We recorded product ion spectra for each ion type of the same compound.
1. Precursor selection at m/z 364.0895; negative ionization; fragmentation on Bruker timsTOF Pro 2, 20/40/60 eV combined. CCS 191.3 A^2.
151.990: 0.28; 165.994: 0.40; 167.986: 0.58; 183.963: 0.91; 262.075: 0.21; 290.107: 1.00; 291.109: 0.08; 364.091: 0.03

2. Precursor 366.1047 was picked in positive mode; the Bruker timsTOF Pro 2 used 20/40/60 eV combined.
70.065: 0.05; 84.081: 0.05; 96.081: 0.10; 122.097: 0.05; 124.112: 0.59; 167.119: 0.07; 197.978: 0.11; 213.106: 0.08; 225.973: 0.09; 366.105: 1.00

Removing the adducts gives 365.0968 from 364.0895 as [M-H]-, 365.0974 from 366.1047 as [M+H]+.
- So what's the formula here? C17H20ClN3O2S
- Major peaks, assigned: from the [M-H]- precursor, 183.963 C7H3ClNOS-; 151.990 C7H3ClNO-
- Any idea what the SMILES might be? O=C(CSc1nc2cc(Cl)ccc2o1)NC1CCN(C2CC2)CC1
- What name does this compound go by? 2-[(5-chloro-1,3-benzoxazol-2-yl)sulfanyl]-N-(1-cyclopropylpiperidin-4-yl)acetamide
